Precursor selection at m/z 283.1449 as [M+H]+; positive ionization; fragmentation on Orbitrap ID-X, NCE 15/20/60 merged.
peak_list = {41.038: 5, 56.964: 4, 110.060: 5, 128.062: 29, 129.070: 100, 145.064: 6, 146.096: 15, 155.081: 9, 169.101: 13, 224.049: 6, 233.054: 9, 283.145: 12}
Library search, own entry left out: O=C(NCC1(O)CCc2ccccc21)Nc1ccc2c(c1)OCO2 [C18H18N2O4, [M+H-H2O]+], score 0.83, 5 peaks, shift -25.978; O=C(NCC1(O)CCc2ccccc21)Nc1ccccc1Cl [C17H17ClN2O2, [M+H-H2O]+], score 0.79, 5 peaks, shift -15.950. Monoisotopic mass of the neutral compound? 282.1368. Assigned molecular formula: C17H18N2O2. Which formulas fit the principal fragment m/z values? 155.081 C7H11N2O2+, 146.096 C10H12N+, 129.070 C10H9+, 128.062 C10H8+, 41.038 C3H5+. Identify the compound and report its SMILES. C1CC1C1=NOC(C(=O)NC2C3Cc4ccccc4C32)C1.
